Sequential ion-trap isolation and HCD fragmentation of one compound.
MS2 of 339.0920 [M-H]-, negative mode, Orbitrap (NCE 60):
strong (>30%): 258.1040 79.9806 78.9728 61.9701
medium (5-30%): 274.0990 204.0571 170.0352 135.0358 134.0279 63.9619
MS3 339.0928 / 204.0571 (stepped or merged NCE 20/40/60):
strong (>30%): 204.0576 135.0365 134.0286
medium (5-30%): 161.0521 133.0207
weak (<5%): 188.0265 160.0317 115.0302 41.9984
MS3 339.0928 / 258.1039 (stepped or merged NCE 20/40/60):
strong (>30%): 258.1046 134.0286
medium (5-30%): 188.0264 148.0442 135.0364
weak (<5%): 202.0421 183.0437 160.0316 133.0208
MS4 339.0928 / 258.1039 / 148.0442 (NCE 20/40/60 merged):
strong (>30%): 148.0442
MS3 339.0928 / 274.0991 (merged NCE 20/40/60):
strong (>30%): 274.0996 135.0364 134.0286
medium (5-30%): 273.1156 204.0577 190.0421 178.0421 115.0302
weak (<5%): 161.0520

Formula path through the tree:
C14H16FN4O3S-, minus H3NO2S gives C14H13FN3O-
Elemental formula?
C14H17FN4O3S
Suggested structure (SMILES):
NS(=O)(=O)CC1CCCN(C(=O)c2cc3nc[nH]c3cc2F)C1
